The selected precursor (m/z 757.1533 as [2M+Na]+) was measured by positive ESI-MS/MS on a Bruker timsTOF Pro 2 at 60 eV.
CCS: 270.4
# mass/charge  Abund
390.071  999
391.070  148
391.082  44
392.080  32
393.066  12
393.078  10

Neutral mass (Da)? 367.0813. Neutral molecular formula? C19H17N3OS2.
